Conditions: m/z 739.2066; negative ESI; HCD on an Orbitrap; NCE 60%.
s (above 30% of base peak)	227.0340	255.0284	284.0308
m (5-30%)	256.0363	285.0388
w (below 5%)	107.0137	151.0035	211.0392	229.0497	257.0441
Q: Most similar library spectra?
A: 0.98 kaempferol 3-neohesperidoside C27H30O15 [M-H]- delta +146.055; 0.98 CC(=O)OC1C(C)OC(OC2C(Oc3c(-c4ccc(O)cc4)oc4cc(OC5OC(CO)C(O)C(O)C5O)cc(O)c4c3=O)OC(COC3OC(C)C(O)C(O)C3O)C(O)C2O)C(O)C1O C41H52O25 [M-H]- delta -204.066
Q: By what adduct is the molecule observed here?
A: [M-H]-
Q: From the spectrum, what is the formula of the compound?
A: C33H40O19
Q: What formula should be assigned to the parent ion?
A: C33H39O19-
Q: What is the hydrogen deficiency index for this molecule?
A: 14
Q: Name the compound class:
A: Phenylpropanoids and polyketides > Flavonoids > Flavonoid glycosides
Q: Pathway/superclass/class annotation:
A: Shikimates and Phenylpropanoids / Flavonoids
Q: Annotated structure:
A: C(OC1OC(C)C(O)C(O)C1O)C1OC(Oc2c(-c3ccc(O)cc3)oc3cc(O)cc(O)c3c2=O)C(OC2OC(C)C(O)C(O)C2O)C(O)C1O
Q: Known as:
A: Clitorin
Q: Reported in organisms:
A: Lysimachia nummularia, Lysimachia fortunei, Lysimachia christinae, Ginkgo biloba, among others
